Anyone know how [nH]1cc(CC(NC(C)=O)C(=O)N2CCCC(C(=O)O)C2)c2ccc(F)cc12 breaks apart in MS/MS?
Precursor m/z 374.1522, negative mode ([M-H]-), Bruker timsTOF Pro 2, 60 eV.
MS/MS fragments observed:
{"masses": [141.103, 128.072, 73.041, 160.056, 115.052, 134.041, 97.041, 149.051, 183.114, 129.069, 147.048, 148.057, 98.023],
 "heights": [100, 68, 44, 40, 22, 14, 5, 4, 3, 3, 3, 2, 2],
 "ion": ["C7H13N2O-", "C6H10NO2-", "", "C10H7FN-", "C4H7N2O2-", "C8H5FN-", "C4H5N2O-", "", "C9H15N2O2-", "C5H9N2O2-", "", "C9H7FN-", "C4H4NO2-"]}
